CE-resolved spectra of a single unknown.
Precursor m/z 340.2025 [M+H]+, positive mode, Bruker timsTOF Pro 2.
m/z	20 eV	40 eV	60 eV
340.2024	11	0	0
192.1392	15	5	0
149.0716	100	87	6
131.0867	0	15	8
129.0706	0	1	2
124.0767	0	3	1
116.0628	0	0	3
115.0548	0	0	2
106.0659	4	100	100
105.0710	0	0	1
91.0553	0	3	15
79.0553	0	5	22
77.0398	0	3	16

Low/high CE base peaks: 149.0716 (C8H9N2O+) / 106.0659 (C7H8N+).
- Interpreted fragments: 192.1392 C12H18NO+; 149.0716 C8H9N2O+; 131.0867 C10H11+; 106.0659 C7H8N+; 91.0553 C7H7+; 79.0553 C6H7+; 77.0398 C6H5+
- Which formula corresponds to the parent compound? C20H25N3O2
- Any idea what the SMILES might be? N(Cc1cccc(C)n1)C(=O)N1CCOC(CCc2ccccc2)C1
